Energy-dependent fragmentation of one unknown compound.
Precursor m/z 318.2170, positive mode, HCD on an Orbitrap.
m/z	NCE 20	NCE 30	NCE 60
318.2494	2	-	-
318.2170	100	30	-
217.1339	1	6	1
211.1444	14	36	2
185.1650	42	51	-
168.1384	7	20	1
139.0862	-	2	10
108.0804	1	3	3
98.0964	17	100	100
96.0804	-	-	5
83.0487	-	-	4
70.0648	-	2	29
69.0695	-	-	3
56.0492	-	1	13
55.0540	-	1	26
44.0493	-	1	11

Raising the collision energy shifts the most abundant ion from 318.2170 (C18H28N3O2+) to 98.0964 (C6H12N+).
Adduct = [M+H]+
Formula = C18H27N3O2
Smiles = Cc1cccc(NC(=O)NC2CCN(CC3CCOC3)CC2)c1
